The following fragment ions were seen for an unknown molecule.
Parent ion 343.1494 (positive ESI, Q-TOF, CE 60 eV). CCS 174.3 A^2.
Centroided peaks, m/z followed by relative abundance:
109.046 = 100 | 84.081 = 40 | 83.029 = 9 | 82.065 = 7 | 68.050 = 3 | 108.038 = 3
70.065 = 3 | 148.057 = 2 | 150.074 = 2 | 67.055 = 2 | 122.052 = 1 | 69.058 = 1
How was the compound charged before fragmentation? [M+H]+
Formula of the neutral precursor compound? C16H23FN2O3S
Tentative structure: CCS(=O)(=O)N(C)C1CCN(C(=O)Cc2cccc(F)c2)CC1
